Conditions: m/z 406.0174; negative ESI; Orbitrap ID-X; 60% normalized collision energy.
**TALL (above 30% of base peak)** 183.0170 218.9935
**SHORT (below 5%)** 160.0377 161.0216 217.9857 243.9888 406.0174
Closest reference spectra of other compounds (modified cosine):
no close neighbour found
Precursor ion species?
[M-H]-
Neutral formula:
C16H8ClF6N3O
Elemental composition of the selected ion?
C16H7ClF6N3O-
Peak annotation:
218.9935 C8H3ClF3N2-, 183.0170 C8H2F3N2-
Annotation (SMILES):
O=C(Nc1ccc(C(F)(F)F)cc1)c1cc(Cl)cc2[nH]c(C(F)(F)F)nc12
